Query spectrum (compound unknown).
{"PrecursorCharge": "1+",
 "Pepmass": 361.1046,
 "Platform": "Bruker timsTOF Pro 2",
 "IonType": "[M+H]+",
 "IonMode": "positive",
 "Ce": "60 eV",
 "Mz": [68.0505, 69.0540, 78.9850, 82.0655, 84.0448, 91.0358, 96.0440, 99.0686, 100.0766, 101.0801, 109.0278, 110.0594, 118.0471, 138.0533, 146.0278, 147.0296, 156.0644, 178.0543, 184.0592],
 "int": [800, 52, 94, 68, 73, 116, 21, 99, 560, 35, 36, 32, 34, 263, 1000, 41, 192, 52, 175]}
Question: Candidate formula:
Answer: C12H19F3N2O5S
Question: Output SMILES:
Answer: COC1CC(C(=O)N2CCC(O)(C(F)(F)F)C2)N(S(C)(=O)=O)C1
